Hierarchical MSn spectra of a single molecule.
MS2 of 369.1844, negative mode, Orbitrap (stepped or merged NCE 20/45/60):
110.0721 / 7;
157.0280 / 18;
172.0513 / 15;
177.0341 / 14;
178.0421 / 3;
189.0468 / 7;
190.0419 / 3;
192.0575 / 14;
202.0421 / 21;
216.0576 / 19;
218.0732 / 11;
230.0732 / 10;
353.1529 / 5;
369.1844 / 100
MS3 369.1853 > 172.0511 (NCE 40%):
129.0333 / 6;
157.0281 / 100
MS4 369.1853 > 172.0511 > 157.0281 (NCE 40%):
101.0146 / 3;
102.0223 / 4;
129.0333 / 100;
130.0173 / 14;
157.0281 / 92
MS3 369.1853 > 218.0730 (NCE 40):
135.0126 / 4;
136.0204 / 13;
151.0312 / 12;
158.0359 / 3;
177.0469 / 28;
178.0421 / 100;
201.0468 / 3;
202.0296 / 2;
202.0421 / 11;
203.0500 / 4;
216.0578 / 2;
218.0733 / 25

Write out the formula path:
C19H22FN6O- -(C10H16FN3)-> C9H6N3O- -(CH3)-> C8H3N3O-
C19H22FN6O- -(C8H13N3)-> C11H9FN3O-
- Which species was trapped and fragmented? [M-H]-
- Deduce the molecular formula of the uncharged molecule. C19H23FN6O
- Structure, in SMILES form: COc1ccc2c(NC3CCCN(c4cc(C)nn4C)C3)ncnc2c1F
